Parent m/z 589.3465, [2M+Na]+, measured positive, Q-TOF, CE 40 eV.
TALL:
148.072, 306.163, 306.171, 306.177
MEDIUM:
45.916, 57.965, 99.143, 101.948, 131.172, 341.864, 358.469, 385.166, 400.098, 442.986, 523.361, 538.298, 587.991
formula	C15H25NO4
fragments	148.072 C7H11NNaO+
smiles	CC(CN(C(=O)C1C(C)OC(C)C1C)C1CC1)C(=O)O
name	3-[N-cyclopropyl-1-(2,4,5-trimethyloxolan-3-yl)formamido]-2-methylpropanoic acid
